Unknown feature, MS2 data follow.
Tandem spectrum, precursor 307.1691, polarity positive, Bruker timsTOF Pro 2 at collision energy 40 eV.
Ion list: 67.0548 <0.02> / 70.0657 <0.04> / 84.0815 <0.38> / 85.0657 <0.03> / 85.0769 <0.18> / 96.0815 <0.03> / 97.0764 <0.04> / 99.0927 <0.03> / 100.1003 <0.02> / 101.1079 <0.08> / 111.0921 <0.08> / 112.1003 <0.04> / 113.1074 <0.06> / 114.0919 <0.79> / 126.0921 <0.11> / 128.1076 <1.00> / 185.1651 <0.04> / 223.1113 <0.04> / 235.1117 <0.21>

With [M+H]+ as the ion type, we get M = 307.1691 - 1.0073 = 306.1618.
formula_candidates=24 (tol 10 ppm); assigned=C13H26N2O4S; error=+1.6 ppm; rdbe=2
Going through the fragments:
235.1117 C9H19N2O3S+, loss of C4H8O
128.1076 C7H14NO+, loss of C6H13NO3S
126.0921 C7H12NO+, loss of C6H15NO3S
114.0919 C6H12NO+, loss of C7H15NO3S
111.0921 C6H11N2+, loss of C7H16O4S
101.1079 C5H13N2+, loss of C8H14O4S
84.0815 C5H10N+, loss of C8H17NO4S
Structural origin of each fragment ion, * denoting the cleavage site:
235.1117 *C(*)N1CCN(S(=O)(=O)CCOC)C(C)C1
101.1079 *N1CCN(*)C(C)C1
Confirmed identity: (2R)-1-(2-methoxyethanesulfonyl)-2-methyl-4-(oxan-4-yl)piperazine, C13H26N2O4S, COCCS(=O)(=O)N1CCN(C2CCOCC2)CC1C
